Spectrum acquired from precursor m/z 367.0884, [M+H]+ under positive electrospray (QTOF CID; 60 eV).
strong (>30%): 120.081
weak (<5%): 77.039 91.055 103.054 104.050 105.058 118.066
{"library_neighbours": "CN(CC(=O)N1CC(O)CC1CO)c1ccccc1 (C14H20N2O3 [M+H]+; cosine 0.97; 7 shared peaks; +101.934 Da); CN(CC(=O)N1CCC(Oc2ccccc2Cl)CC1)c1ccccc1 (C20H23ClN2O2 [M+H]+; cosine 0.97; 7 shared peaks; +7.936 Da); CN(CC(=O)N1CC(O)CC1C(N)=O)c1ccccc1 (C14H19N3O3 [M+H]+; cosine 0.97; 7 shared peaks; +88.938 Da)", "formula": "C17H19ClN2O3S", "fragments": "120.081 C8H10N+", "smiles": "COc1cc(S(=O)(=O)N2CCN(c3ccccc3)CC2)ccc1Cl", "name": "1-(4-chloro-3-methoxybenzenesulfonyl)-4-phenylpiperazine"}
